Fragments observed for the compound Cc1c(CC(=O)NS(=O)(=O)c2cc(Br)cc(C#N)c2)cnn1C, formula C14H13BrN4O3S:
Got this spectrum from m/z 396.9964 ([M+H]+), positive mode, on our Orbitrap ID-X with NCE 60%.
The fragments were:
56.049 57
68.049 22
82.065 41
109.076 999 C6H9N2+
136.087 46 C7H10N3+
137.071 44 C7H9N2O+
155.082 69
